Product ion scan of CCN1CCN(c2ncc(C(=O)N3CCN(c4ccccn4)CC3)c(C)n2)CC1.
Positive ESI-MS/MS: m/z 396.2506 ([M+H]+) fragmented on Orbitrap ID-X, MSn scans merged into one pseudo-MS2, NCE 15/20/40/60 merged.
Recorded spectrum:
(56.049,0.04) [C3H6N+];(66.034,0.07) [C4H4N+];(68.049,0.04) [C4H6N+];(93.045,0.04) [C5H5N2+];(99.092,0.03) [C5H11N2+];(112.099,0.08) [C6H12N2+];(121.040,0.21) [C6H5N2O+];(150.103,0.05) [C8H12N3+];(162.066,0.17) [C8H8N3O+];(176.106,0.04) [C9H12N4+];(233.140,1.00) [C12H17N4O+];(396.251,0.13) [C21H30N7O+]
